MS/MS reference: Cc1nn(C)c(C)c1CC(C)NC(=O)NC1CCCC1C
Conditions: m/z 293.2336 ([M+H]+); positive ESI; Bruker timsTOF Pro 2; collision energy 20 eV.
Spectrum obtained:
151.124 1.00
293.234 0.39
194.130 0.35
168.150 0.21
